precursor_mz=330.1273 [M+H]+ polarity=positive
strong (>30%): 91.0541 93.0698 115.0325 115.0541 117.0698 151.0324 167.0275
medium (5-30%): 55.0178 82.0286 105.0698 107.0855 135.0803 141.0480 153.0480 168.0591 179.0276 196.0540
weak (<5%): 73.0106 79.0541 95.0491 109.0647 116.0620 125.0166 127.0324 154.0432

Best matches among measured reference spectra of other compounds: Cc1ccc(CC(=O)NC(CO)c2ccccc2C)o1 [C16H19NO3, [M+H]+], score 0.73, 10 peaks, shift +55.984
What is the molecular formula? C17H19N3O2S
Do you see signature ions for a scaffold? 91.0541 = benzyl/tropylium
Write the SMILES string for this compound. Cc1cn2c(=O)cc(CNC(CO)c3ccccc3C)nc2s1
Which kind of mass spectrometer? Orbitrap ID-X
CE: 60% (normalized)
